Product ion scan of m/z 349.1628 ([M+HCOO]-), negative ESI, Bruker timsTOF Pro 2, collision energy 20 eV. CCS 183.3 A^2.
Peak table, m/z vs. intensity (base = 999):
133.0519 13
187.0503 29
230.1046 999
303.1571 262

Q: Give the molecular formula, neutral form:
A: C14H20N6O2
Q: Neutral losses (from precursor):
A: CH2O2 (formic acid from the adduct) to 303.1571
Q: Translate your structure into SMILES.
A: CNC(=O)CC1(O)CCCN(c2ccc3nc(C)nn3n2)C1
